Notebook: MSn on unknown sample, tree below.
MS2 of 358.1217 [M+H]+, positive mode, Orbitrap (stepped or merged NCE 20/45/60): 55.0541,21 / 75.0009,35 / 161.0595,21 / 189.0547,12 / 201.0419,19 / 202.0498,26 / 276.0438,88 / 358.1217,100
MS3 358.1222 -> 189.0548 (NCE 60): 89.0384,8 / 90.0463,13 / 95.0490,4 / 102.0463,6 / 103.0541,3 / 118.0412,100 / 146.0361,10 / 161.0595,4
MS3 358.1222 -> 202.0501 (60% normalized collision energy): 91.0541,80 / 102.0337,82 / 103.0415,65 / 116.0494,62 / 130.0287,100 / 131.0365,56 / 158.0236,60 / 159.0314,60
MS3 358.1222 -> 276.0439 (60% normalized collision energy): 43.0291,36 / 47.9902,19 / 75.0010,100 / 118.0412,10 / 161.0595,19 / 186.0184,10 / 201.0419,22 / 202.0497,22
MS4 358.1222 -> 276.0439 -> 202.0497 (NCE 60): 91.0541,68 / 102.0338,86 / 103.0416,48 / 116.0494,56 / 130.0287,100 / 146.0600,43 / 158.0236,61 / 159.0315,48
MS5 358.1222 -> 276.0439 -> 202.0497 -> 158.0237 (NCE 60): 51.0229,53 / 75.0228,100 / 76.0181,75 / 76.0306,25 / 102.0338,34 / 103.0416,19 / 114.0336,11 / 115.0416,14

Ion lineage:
C18H20N3O3S+ -(C6H10)-> C12H10N3O3S+
Based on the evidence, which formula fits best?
C18H19N3O3S
Structural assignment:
COc1ccc2oc(=O)c(-c3nnc(NC4CCCCC4)s3)cc2c1
